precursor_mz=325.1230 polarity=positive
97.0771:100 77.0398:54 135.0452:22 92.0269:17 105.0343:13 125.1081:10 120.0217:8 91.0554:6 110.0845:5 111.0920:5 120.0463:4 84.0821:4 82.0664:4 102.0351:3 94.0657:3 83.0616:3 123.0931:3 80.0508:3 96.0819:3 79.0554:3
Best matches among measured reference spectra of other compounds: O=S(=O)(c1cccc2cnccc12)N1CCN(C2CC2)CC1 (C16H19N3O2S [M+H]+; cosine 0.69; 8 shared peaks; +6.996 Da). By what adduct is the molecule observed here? [M+H]+. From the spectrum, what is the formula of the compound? C15H20N2O4S. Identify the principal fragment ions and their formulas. 135.0452 C8H7O2+; 97.0771 C5H9N2+; 77.0398 C6H5+. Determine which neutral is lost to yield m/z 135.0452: C7H14N2O2S. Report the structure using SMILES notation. COC(=O)c1ccccc1S(=O)(=O)N1CCN(C2CC2)CC1. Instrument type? Bruker timsTOF Pro 2. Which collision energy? 60 eV.
